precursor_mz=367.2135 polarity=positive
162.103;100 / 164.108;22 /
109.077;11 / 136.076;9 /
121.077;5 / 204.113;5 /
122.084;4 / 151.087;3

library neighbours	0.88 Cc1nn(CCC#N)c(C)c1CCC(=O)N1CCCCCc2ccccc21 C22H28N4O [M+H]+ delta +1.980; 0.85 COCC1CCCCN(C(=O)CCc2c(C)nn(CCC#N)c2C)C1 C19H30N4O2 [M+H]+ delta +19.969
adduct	[M+H]+
candidate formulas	C21H26N4O2 (+1.8 ppm), C20H31ClN2O2 (-3.2 ppm), C14H23FN10O (+6.0 ppm), C17H32ClFN2O3 (-6.3 ppm), C19H36Cl2O2 (-8.2 ppm); 42 CHNOPSFCl formulas within 10 ppm
formula	C21H26N4O2
precursor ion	C21H27N4O2+
groups	amide, methoxy, nitrile, benzene ring, pyrazole
smiles	COc1ccc2c(c1)CCCN2C(=O)CCc1c(C)nn(CCC#N)c1C
instrument	Bruker timsTOF Pro 2
collision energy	40 eV
ccs	187.6
